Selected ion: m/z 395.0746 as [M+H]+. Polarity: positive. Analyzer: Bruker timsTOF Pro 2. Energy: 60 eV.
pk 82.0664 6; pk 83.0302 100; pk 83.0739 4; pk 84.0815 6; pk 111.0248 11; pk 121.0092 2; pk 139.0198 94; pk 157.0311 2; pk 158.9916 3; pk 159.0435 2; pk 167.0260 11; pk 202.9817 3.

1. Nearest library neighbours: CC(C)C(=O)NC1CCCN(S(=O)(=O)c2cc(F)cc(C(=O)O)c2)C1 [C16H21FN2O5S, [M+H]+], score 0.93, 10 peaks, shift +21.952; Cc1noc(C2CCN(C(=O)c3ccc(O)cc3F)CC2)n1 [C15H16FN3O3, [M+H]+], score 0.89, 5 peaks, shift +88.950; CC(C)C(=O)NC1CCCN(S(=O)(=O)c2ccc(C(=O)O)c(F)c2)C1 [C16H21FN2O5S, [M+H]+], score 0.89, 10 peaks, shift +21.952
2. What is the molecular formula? C14H19FN2O6S2
3. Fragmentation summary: 158.9916 C6H4FO2S+; 139.0198 C7H4FO2+; 111.0248 C6H4FO+; 84.0815 C5H10N+; 83.0739 C5H9N+; 82.0664 C5H8N+
4. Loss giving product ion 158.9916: C8H16N2O4S
5. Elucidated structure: C1CCN(S(=O)(=O)c2cc(F)cc(C(=O)O)c2)CC1S(=O)(=O)N(C)C
